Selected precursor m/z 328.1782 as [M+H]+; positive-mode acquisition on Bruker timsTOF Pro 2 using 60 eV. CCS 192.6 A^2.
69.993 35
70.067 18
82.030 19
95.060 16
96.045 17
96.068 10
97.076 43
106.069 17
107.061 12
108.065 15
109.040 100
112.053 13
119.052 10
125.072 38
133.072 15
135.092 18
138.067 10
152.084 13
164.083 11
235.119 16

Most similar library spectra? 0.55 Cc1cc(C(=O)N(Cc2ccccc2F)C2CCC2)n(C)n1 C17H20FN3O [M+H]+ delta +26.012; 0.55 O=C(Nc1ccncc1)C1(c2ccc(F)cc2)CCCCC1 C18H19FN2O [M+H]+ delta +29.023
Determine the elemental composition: C17H21N5O2
Structure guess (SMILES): O=C(c1nc(C2CC2)no1)N1CCN(CCc2ccncc2)CC1
